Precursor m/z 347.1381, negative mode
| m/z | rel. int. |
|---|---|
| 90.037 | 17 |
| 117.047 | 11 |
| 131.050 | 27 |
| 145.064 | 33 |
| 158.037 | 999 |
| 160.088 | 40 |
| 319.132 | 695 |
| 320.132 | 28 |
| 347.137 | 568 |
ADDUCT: [M-H]-
NEUTRAL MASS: 348.1447
CANDIDATE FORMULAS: C17H16N8O (+1.9 ppm), C17H24F3O2P (-3.5 ppm), C15H28Cl2F2O2 (+5.6 ppm); 67 CHNOPSFCl formulas within 10 ppm
FORMULA: C17H16N8O
PRECURSOR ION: C17H15N8O-
RDBE: 14
GROUPS: amide; benzene ring; pyridine; pyrazole
SMILES: n1(C)nc(C)c2c(C(=O)Nc3cccc(-n4cnnn4)c3)cc(C)nc21
INSTRUMENT: Bruker timsTOF Pro 2
COLLISION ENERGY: stepped 20/40/60 eV
CCS: 194.4
